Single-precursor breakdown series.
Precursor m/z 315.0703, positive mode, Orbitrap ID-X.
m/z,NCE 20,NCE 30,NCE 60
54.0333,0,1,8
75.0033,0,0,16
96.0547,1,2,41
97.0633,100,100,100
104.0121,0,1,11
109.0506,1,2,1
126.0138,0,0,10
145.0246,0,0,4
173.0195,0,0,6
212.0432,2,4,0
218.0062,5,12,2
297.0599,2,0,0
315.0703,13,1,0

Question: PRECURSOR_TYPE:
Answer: [M+H]+
Question: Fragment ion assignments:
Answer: 218.0062 C8H3F3NO3+, 97.0633 C4H7N3+
Question: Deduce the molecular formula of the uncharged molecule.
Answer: C12H9F3N4O3
Question: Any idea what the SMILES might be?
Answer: c1cc(NC(=O)c2ccc(C(F)(F)F)cc2[N+](=O)[O-])nn1C
